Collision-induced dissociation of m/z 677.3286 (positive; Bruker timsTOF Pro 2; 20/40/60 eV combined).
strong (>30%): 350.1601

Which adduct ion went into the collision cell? [2M+Na]+. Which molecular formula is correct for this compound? C17H21N5O2.
